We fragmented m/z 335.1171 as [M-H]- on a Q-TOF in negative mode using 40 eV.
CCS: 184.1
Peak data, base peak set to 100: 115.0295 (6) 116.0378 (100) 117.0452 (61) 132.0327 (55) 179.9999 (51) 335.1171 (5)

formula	C15H20N4O3S
name	3-(2-methylpropyl)-4-{1H-pyrrolo[2,3-b]pyridine-3-sulfonyl}piperazin-2-one
smiles	CC(C)CC1C(=O)NCCN1S(=O)(=O)c1c[nH]c2ncccc12
